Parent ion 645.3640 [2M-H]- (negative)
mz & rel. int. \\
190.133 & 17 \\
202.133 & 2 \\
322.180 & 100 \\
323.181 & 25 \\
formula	C17H21N7
smiles	CC(C)c1n[nH]c(C2CN(c3nccnc3C#N)CC2C2CC2)n1
instrument	Bruker timsTOF Pro 2
collision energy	stepped 20/40/60 eV
ccs	256.1
